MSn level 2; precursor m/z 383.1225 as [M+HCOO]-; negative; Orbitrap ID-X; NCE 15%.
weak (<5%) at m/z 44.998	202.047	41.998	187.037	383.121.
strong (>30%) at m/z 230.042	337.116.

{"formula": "C17H17F3N2O2", "smiles": "Cc1ccc(NC(=O)NCC(O)c2ccc(C(F)(F)F)cc2)cc1"}
